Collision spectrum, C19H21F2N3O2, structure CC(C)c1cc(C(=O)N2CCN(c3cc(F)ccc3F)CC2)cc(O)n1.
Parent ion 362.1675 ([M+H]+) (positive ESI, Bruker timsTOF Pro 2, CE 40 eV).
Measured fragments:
67.0550	6
91.0550	11
93.0706	21
95.0497	8
108.0816	11
118.0657	5
136.0761	55 "C8H10NO+"
138.0919	15
156.0622	8 "C8H8F2N+"
164.0711	100 "C9H10NO2+"
168.0628	6 "C9H8F2N+"
197.0889	12 "C10H11F2N2+"
207.1133	17 "C11H15N2O2+"
362.1684	18 "C19H22F2N3O2+"
Ion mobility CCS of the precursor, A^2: 196.2
